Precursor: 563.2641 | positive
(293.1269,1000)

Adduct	[2M+Na]+
Neutral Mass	270.1368
Formula	C16H18N2O2
Precursor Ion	C32H36N4NaO4+
Fragments	293.1269 C16H18N2NaO2+
Instrument	Bruker timsTOF Pro 2
Collision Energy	20/40/60 eV combined
Ccs	254.0
